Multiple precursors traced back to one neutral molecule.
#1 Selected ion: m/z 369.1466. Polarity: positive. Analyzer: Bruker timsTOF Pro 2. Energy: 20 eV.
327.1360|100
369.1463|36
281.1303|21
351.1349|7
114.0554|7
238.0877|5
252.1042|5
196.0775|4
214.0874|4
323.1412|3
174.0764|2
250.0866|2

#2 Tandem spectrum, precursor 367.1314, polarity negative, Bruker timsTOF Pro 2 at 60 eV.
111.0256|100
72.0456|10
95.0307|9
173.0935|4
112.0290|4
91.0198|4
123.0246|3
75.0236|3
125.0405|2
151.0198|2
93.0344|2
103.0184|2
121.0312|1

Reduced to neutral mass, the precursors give 368.1393 from 369.1466 as [M+H]+; 368.1387 from 367.1314 as [M-H]-.
Suggest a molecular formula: C17H21FN2O6. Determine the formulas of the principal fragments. from the [M-H]- precursor, 173.0935 C7H13N2O3-, 111.0256 C6H4FO-, 95.0307 C6H4F-, 75.0236 C6H3-, 72.0456 C3H6NO-. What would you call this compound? 2-[N-({4-[2-(2-fluorophenoxy)acetyl]morpholin-2-yl}methyl)acetamido]acetic acid. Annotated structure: CC(=O)N(CC(=O)O)CC1CN(C(=O)COc2ccccc2F)CCO1.
